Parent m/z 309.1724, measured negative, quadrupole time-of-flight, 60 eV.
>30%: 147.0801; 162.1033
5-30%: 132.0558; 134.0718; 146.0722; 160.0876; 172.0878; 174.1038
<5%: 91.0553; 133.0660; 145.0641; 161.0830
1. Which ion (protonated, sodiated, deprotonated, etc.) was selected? [M-H]-
2. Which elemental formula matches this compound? C18H22N4O
3. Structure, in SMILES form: Cc1cccc(C(=O)N2CCC(c3n[nH]c(C4CC4)n3)CC2)c1
